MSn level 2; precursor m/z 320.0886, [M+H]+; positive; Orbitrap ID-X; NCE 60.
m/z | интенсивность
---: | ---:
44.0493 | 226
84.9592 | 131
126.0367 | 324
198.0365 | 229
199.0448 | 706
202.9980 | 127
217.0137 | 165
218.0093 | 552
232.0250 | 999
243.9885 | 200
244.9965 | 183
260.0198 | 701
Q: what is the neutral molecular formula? C15H17N3OS2
Contained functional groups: lactam; tertiary amine; aniline nitrogen; thiophene
Assigned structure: Cc1ccsc1C1NC(=O)c2c(sc3c2CCN(C)C3)N1
